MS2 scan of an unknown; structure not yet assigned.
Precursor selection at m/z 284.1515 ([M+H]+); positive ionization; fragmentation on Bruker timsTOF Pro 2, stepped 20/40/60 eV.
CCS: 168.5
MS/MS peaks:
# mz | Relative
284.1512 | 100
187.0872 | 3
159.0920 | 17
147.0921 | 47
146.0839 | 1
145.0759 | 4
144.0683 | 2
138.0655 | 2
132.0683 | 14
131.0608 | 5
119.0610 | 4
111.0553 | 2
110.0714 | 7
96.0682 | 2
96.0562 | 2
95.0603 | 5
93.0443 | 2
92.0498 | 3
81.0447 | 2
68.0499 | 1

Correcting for [M+H]+, the parent compound comes out at 284.1515 - 1.0073 = 283.1442 Da.
Formula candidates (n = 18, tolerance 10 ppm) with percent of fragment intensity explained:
C12H18FN5O2 -0.8 ppm, 96%
C13H22N3O2P -2.6 ppm, 96%
C15H17N5O +3.2 ppm, 99%
C12H21N5OS -8.7 ppm, 96%
Equal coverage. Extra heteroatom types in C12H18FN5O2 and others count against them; C15H17N5O stands (+3.2 ppm, RDBE 10).
Sub-formulas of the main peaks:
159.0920 C10H11N2+, loss of C5H7N3O
147.0921 C9H11N2+, loss of C6H7N3O
145.0759 C9H9N2+, loss of C6H9N3O
132.0683 C8H8N2+, loss of C7H10N3O
131.0608 C8H7N2+, loss of C7H11N3O
119.0610 C7H7N2+, loss of C8H11N3O
110.0714 C5H8N3+, loss of C10H10N2O
Which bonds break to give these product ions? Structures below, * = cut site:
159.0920 *Cn1c(CC)nc2ccccc21
147.0921 *n1c(CC)nc2ccccc21
145.0759 *n1c(CC)nc2ccccc21
119.0610 *c1nc2ccccc2n1*
Best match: 2-(2-ethyl-1H-1,3-benzodiazol-1-yl)-N-(1-methyl-1H-pyrazol-4-yl)acetamide (C15H17N5O), SMILES CCc1nc2ccccc2n1CC(=O)Nc1cnn(C)c1
